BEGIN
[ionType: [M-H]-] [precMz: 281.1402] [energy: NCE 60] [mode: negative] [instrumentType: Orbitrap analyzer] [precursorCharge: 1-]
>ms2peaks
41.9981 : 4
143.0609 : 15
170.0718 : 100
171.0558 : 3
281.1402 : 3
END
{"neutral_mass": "282.1481", "candidate_formulas": "C12H23FO6 (-1.4 ppm), C16H18N4O (-2.1 ppm), C13H24F2O2S (+3.4 ppm); 10 CHNOPSFCl formulas within 5 ppm", "formula": "C16H18N4O", "fragments": "171.0558 C10H7N2O-, 170.0718 C10H8N3-, 41.9981 CNO-", "diagnostic_ions": "41.9981 = cyanate", "groups": "amide, secondary amine, benzene ring, piperidine, pyrimidine", "smiles": "O=C(Nc1cnc(-c2ccccc2)nc1)C1CCNCC1"}
